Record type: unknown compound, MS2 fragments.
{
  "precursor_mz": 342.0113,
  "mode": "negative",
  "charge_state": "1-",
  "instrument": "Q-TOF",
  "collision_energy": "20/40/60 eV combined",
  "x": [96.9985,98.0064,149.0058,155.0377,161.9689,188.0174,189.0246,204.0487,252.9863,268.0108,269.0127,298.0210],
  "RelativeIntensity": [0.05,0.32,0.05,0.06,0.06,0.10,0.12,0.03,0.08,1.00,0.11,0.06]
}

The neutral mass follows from [M-H]- as 342.0113 + 1.0073 = 343.0186 Da.
Formula: C13H13NO6S2, +0.4 ppm, RDBE 8 (one of 110 candidates at 10 ppm).
Subformula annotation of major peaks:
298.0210 C12H12NO4S2-, loss of carbon dioxide (CO2)
268.0108 C11H10NO3S2-, loss of C2H2O3
189.0246 C7H9O4S-, loss of C6H3NO2S
161.9689 C4H4NO2S2-, loss of C9H8O4
98.0064 C4H4NS-, loss of C9H8O6S
We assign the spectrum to 2,3-dimethoxy-5-[(thiophen-3-yl)sulfamoyl]benzoic acid, formula C13H13NO6S2, SMILES COc1cc(S(=O)(=O)Nc2ccsc2)cc(C(=O)O)c1OC.
